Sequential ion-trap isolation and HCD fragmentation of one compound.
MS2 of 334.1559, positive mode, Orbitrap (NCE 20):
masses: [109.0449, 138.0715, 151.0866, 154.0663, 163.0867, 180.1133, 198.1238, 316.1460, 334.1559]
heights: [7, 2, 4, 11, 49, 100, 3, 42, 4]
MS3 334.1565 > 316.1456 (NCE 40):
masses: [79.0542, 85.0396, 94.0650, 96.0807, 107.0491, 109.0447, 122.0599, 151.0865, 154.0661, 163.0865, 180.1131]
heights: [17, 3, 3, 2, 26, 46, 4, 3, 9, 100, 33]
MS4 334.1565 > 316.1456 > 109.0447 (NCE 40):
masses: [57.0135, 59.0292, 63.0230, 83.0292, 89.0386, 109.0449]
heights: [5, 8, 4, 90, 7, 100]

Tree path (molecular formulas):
C17H21FN3O3+ -(H2O)-> C17H19FN3O2+ -(C10H13N3O2)-> C7H6F+
{"adduct": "[M+H]+", "formula": "C17H20FN3O3", "smiles": "Cc1noc(C2CC(O)C(CNC(=O)Cc3ccc(F)cc3)C2)n1"}
